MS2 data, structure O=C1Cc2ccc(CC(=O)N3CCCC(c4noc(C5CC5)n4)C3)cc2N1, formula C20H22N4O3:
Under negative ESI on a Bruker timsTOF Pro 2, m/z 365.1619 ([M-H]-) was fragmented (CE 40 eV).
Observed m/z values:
[80.049, 3] = C5H6N-,
[109.041, 100] = C5H5N2O-,
[124.088, 10] = C6H10N3-,
[144.045, 5] = C9H6NO-,
[145.055, 5],
[146.061, 17] = C9H8NO-,
[172.040, 17] = C10H6NO2-,
[255.114, 19] = C15H15N2O2-,
[282.123, 4] = C16H16N3O2-
Ion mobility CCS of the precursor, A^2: 183.7
